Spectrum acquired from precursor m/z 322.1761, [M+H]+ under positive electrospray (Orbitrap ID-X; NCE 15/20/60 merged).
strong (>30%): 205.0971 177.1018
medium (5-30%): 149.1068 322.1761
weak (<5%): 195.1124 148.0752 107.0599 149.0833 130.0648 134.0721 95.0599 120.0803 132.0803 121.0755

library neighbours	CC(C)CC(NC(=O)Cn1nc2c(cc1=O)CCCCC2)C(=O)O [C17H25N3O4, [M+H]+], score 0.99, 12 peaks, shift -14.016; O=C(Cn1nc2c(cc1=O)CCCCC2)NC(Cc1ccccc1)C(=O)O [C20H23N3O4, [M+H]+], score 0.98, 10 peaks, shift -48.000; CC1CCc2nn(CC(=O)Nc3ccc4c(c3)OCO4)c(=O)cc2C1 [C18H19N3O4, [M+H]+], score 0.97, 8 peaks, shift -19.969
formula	C16H23N3O4
precursor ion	C16H24N3O4+
rdbe	7
smiles	CC(C)C(NC(=O)Cn1nc2c(cc1=O)CCCCC2)C(=O)O
